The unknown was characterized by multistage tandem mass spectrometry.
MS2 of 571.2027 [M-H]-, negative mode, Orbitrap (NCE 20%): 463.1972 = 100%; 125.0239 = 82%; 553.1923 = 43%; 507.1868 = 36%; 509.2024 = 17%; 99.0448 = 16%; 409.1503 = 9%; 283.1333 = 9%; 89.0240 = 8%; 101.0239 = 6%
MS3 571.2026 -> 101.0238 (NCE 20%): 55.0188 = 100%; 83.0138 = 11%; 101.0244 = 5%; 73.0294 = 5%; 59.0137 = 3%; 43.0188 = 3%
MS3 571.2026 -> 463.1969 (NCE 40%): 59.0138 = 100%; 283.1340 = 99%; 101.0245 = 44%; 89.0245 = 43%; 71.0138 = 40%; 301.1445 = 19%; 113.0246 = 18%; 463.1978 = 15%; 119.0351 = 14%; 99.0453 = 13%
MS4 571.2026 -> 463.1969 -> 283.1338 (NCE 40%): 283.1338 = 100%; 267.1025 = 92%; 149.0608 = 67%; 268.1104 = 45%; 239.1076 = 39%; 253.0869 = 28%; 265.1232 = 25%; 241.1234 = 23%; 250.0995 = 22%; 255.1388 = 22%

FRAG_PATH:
C26H35O14- -(C22H30O11)-> C4H5O3-
C26H35O14- -(C2H4O5)-> C24H31O9- -(C6H12O6)-> C18H19O3-
FORMULA	C26H36O14
CLASS	Lipids and lipid-like molecules / Prenol lipids
NP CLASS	Terpenoids; Triterpenoids; Quassinoids
SMILES	C=C1C(O)C2(O)OCC34C(CC5C(C)=CC(OC6OC(CO)C(O)C(O)C6O)C(O)C5(C)C23)OC(=O)C(O)C14O
NAME	Eurycomanol 2-O-
